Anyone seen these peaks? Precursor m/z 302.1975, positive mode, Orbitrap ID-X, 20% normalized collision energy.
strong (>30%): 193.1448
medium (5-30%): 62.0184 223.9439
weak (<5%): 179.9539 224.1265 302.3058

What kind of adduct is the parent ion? [M+H]+
Monoisotopic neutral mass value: 301.1903
What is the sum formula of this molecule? C16H23N5O
